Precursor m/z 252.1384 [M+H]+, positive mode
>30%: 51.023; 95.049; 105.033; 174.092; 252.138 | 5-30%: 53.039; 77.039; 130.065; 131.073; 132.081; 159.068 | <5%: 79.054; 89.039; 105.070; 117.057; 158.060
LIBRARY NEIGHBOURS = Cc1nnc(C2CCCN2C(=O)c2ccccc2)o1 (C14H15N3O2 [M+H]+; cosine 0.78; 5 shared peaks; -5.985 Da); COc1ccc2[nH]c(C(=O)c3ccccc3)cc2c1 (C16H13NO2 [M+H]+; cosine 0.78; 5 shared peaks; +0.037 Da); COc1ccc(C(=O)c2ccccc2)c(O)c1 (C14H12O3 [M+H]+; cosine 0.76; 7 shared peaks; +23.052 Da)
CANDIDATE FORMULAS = C17H17NO (+0.4 ppm), C9H19ClFN5 (-0.7 ppm), C7H15F2N7O (+2.0 ppm), C9H21N3O3S (+3.0 ppm); 5 CHNOPSFCl formulas within 5 ppm
FORMULA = C17H17NO
FRAGMENTS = 174.092 C11H12NO+, 105.033 C7H5O+, 77.039 C6H5+
NEUTRAL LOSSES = C6H6 (benzene) to 174.092
DIAGNOSTIC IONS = 105.033 = benzoyl, 77.039 = phenyl
RDBE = 10
GROUPS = ketone, aniline nitrogen, benzene ring
SMILES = O=C(C=CNc1cc(C)ccc1C)c1ccccc1
INSTRUMENT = Orbitrap ID-X, MSn scans merged into one pseudo-MS2
COLLISION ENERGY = merged NCE 20/40/45/60
